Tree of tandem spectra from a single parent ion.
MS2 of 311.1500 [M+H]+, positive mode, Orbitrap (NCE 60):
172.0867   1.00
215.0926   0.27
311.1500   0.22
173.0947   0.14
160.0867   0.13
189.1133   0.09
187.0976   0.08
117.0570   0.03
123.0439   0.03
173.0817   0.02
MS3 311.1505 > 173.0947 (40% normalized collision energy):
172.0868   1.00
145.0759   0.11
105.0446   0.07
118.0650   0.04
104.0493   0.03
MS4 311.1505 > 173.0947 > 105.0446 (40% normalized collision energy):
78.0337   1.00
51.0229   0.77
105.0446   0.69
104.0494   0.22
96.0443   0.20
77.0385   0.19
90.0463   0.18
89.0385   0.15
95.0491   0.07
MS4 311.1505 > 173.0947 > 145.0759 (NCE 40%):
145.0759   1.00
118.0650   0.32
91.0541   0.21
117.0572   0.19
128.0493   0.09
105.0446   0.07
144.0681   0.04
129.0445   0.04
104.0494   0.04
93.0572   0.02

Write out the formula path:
C17H19N4O2+ -(C7H8NO2)-> C10H11N3+ -(CH2N)-> C9H9N2+
Composition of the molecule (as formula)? C17H18N4O2
What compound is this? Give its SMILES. c1cc(-c2cc(CNC(=O)c3cc(C)oc3C)n(C)n2)ccn1
